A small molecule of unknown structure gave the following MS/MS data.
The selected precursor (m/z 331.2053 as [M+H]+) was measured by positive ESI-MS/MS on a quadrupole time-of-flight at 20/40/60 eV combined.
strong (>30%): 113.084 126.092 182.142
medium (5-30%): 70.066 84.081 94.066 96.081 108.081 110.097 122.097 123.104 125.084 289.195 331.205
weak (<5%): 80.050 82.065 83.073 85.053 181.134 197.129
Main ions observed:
182.142 C10H18N2O+; 126.092 C7H12NO+; 123.104 C8H13N+; 122.097 C8H12N+; 113.084 C6H11NO+; 110.097 C7H12N+; 94.066 C6H8N+; 84.081 C5H10N+
Assign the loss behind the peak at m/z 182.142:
C6H13O2S
Which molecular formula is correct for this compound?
C16H30N2O3S
Compute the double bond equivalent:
3
Which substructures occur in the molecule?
amide; sulfonamide; pyrrolidine
SMILES:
CC(=O)N(CC1CCCN1S(=O)(=O)CCC(C)(C)C)C1CC1
Name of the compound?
N-cyclopropyl-N-{[1-(3,3-dimethylbutanesulfonyl)pyrrolidin-2-yl]methyl}acetamide
